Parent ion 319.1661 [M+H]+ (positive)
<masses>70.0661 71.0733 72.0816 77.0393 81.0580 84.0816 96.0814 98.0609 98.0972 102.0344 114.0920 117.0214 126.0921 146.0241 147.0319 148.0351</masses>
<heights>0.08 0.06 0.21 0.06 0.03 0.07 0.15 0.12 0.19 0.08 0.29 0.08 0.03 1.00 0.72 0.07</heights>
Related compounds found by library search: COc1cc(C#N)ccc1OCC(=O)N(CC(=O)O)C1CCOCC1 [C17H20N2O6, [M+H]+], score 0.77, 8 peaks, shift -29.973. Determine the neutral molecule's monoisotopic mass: 318.1580. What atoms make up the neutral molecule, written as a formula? C17H22N2O4. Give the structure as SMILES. COc1cc(C#N)ccc1OCC(=O)N1CC(C)(C)OCC1C. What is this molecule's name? 3-methoxy-4-{2-oxo-2-[(5S)-2,2,5-trimethylmorpholin-4-yl]ethoxy}benzonitrile. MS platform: Bruker timsTOF Pro 2. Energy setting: 60 eV.
